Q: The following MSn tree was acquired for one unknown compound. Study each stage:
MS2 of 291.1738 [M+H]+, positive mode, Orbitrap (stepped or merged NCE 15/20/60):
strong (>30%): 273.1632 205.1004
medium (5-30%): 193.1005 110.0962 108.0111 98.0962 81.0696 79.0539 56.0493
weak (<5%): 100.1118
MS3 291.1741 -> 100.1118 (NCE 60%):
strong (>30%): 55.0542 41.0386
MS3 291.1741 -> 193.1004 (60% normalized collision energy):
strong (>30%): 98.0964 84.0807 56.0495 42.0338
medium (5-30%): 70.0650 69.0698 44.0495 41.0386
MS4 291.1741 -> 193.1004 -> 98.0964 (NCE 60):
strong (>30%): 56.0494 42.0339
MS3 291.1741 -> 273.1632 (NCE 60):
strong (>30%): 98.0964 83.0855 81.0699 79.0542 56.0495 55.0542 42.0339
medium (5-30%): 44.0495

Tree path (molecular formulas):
C13H27N2O3S+ -(C7H13NO3S)-> C6H14N+
C13H27N2O3S+ -(C6H10O)-> C7H17N2O2S+ -(CH5NO2S)-> C6H12N+
C13H27N2O3S+ -(H2O)-> C13H25N2O2S+
{"formula": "C13H26N2O3S", "smiles": "CC1CCN(S(=O)(=O)N(C)CC2(O)CCCC2)CC1"}
